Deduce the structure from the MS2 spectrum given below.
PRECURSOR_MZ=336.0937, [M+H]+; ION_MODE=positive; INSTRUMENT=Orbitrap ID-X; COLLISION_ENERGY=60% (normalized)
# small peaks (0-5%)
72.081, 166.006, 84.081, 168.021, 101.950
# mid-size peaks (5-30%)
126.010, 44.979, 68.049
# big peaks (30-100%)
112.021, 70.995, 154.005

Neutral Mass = 335.0859
Precursor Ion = C16H19ClN3OS+
Fragments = 154.005 C7H5ClNO+, 126.010 C6H5ClN+, 112.021 C5H6NS+, 72.081 C4H10N+, 68.049 C4H6N+
Formula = C16H18ClN3OS
Rdbe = 9
Groups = amide; aniline nitrogen; benzene ring; pyrrolidine; thiazole; aryl chloride
Smiles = c1(NCc2cnc(C)s2)ccc(Cl)cc1C(=O)N1CCCC1
